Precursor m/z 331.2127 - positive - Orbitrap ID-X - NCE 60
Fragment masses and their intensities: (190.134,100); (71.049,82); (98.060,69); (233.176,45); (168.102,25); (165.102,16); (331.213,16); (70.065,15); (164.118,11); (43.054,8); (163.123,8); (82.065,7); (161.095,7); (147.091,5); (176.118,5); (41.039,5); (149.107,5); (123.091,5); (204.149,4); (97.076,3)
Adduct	[M+H]+
Formula	C18H26N4O2
Smiles	Cc1nc(C2CC2)nc(N2CCN(C(=O)C3CCCO3)CC2)c1C
